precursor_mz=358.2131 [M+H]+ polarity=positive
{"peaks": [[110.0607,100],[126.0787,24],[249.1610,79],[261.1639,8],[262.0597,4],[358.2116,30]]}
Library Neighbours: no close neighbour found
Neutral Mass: 357.2052
Formula: C20H27N3O3
Fragments: 249.1610 C14H21N2O2+; 126.0787 C6H10N2O+; 110.0607 C6H8NO+
Groups: amide, tertiary amine, benzene ring, piperazine
Smiles: O(CC(=O)N1CCN(Cc2c(C)noc2C)CC1)c1cccc(C)c1C
Name: 1-{4-[(3,5-dimethyl-1,2-oxazol-4-yl)methyl]piperazin-1-yl}-2-(2,3-dimethylphenoxy)ethan-1-one
Instrument: Bruker timsTOF Pro 2
Collision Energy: 20 eV
Ccs: 252.6
